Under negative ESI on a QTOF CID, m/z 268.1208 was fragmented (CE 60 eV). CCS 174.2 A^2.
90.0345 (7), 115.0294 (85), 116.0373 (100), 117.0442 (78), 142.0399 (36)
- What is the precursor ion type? [M-H]-
- Molecular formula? C14H15N5O
- Can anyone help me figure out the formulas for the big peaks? 142.0399 C8H4N3-, 117.0442 C7H5N2-, 116.0373 C7H4N2-, 115.0294 C7H3N2-, 90.0345 C6H4N-
- Please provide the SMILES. Cc1c(CNC(=O)c2ccc3[nH]cnc3c2)cnn1C
